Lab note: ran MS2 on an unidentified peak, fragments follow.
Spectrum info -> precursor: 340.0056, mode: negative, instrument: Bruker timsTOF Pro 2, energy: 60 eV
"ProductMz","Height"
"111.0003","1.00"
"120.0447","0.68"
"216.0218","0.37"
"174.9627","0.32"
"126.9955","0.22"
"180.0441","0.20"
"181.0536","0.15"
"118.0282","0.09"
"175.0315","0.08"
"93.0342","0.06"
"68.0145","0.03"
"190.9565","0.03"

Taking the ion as [M-H]-, the neutral mass is 340.0056 + 1.0073 = 341.0129 Da.
Accurate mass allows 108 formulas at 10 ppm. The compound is C14H12ClNO5S (+1.2 ppm, 9 rings plus double bonds).
Given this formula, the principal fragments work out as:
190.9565 C6H4ClO3S-, loss of C8H7NO2
174.9627 C6H4ClO2S-, loss of C8H7NO3
126.9955 C6H4ClO-, loss of C8H7NO4S
120.0447 C7H6NO-, loss of C7H5ClO4S
111.0003 C6H4Cl-, loss of C8H7NO5S
93.0342 C6H5O-, loss of C8H6ClNO4S
Fragment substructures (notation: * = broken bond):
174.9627 *c1ccc(S(*)(=O)=O)cc1Cl
120.0447 *N(C)c1cccc(O)c1
111.0003 *c1ccc(*)c(Cl)c1
93.0342 *c1cccc(O)c1
So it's CN(c1cccc(O)c1)S(=O)(=O)c1ccc(C(=O)O)c(Cl)c1, which fits C14H12ClNO5S.
